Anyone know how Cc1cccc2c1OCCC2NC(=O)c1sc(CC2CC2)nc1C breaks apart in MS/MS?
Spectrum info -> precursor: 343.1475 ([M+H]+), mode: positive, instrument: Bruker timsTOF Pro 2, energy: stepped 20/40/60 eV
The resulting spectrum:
<pre>
70.996;34
72.003;35
91.055;31 "C7H7+"
112.022;154 "C5H6NS+"
113.029;94 "C5H7NS+"
119.086;61 "C9H11+"
127.033;126 "C5H7N2S+"
139.009;74 "C6H5NOS+"
147.081;58 "C10H11O+"
152.053;35 "C8H10NS+"
154.069;72 "C8H12NS+"
155.028;436 "C6H7N2OS+"
156.035;289 "C6H8N2OS+"
180.048;62 "C9H10NOS+"
197.075;999 "C9H13N2OS+"
343.149;791 "C19H23N2O2S+"
</pre>
